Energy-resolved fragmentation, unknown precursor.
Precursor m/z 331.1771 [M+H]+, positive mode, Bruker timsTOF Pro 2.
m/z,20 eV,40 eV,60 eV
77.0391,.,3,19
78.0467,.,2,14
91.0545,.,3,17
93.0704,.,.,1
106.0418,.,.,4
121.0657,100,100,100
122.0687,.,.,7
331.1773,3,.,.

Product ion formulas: 121.0657 C8H9O+, 91.0545 C7H7+, 78.0467 C6H6+, 77.0391 C6H5+. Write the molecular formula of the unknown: C17H22N4O3. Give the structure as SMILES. COc1ccc(Cn2ccc(NC(=O)N3CCOC(C)C3)n2)cc1.
